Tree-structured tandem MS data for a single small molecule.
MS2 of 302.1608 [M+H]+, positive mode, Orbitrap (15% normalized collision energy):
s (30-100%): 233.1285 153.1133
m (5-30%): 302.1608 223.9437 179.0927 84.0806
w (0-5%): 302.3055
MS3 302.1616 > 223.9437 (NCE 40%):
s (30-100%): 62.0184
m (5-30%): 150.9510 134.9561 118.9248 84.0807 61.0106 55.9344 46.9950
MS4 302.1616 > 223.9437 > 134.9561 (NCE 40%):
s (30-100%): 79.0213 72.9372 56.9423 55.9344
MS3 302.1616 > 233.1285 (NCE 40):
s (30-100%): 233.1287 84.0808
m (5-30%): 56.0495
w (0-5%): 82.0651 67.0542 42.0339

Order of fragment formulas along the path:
C15H20N5O2+ -(C2H3N3)-> C13H17N2O2+
1. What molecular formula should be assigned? C15H19N5O2
2. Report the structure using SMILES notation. COc1cccc(NC(=O)N2CCCC2Cn2cncn2)c1
